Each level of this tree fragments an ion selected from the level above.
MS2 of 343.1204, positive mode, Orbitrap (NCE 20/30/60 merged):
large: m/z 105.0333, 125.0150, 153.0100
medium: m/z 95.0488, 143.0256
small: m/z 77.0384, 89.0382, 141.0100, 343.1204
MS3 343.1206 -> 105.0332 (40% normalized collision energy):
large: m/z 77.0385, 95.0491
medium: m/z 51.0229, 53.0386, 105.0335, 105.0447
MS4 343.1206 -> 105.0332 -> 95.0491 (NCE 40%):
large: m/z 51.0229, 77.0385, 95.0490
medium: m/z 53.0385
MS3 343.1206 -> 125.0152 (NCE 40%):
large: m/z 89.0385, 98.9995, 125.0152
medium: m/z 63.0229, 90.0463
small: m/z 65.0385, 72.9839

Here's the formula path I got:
C19H20ClN2O2+ -(C12H15ClN2O)-> C7H5O+
C19H20ClN2O2+ -(C12H14N2O2)-> C7H6Cl+
Which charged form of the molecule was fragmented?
[M+H]+
Which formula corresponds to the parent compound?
C19H19ClN2O2
Annotated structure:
C(=O)(c1cc(Cl)ccc1C)N1CCN(C(=O)c2ccccc2)CC1
